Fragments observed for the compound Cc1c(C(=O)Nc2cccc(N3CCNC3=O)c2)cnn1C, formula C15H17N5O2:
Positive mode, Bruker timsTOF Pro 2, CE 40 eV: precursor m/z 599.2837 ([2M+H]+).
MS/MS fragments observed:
97.076 (77, C5H9N2+), 123.056 (8, C6H7N2O+), 204.077 (8, C10H10N3O2+), 300.145 (100, C15H18N5O2+)
